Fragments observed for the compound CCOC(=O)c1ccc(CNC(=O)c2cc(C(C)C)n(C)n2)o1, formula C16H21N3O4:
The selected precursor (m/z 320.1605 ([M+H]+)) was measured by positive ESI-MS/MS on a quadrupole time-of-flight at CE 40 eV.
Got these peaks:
153.055;38%
151.087;41%
125.024;100%
97.029;20%
81.034;2%
79.018;11%
